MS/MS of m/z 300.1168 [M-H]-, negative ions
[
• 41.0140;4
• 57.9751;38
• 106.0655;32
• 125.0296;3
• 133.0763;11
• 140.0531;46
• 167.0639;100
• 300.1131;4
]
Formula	C16H19N3OS
Fragments	167.0639 C8H11N2S-; 140.0531 C7H10NS-; 133.0763 C8H9N2-; 106.0655 C7H8N-; 41.0140 CHN2-
Smiles	Cc1ccc(NC(=O)Nc2nc3c(s2)CC(C)CC3)cc1
Instrument	Orbitrap ID-X
Collision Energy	NCE 60
